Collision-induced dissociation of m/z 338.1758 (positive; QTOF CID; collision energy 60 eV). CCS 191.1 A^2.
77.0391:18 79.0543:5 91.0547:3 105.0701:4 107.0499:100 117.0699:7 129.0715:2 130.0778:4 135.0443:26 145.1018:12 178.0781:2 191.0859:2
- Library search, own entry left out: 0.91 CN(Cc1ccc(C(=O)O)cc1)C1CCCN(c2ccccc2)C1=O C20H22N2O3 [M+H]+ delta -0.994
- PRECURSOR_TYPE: [M+H]+
- Possible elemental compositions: C8H22F3N7O4 (0.0 ppm), C21H23NO3 (+2.2 ppm), C11H21F2N7O3 (+3.4 ppm), C18H27NO3S (-7.8 ppm), C19H22F3NO (+9.4 ppm); 36 CHNOPSFCl formulas within 10 ppm
- Which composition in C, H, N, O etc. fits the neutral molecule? C21H23NO3
- Diagnostic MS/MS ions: 91.0547 = benzyl/tropylium; 77.0391 = phenyl
- What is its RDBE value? 11
- Assigned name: 4-{[N-methyl-2-(5,6,7,8-tetrahydronaphthalen-2-yl)acetamido]methyl}benzoic acid
- What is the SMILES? CN(Cc1ccc(C(=O)O)cc1)C(=O)Cc1ccc2c(c1)CCCC2
